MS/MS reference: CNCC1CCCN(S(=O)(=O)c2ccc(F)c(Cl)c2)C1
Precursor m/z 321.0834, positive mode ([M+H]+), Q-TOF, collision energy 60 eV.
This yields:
192.9530|7 C6H3ClFO2S+
156.9969|23
128.9906|100 C6H3ClF+
108.9844|17 C6H2Cl+
96.0812|5 C6H10N+
93.0141|2 C6H2F+
82.0655|10 C5H8N+
74.0160|2
